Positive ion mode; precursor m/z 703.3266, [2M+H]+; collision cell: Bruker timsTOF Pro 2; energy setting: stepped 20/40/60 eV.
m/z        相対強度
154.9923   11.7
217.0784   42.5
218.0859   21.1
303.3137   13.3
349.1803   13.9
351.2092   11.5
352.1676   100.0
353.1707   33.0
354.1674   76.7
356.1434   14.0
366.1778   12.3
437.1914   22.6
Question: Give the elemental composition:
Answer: C19H26ClNO3
Question: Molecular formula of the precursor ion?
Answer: C38H53Cl2N2O6+
Question: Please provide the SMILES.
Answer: CCCC1(CO)CCN(C(=O)c2ccc(OC3CCC3)cc2Cl)C1
